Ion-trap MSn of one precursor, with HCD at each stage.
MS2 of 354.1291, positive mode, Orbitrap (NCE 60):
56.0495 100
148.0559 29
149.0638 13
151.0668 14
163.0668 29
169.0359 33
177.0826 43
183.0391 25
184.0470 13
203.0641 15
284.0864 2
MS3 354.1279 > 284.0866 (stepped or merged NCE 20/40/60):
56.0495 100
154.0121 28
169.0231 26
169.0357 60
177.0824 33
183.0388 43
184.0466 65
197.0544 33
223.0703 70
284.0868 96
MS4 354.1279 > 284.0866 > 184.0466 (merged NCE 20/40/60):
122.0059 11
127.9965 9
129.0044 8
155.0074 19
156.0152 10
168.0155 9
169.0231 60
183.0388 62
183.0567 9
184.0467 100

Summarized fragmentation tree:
C16H21FN3O3S+ -(C4H6O)-> C12H15FN3O2S+ -(C4H6NO2)-> C8H9FN2S+
Fragmented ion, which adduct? [M+H]+. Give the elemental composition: C16H20FN3O3S. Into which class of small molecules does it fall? Thiazinanes / Thiomorpholines. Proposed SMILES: CC(=O)NCC1CN(c2ccc(N3CCSCC3)c(F)c2)C(=O)O1. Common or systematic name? Sutezolid.
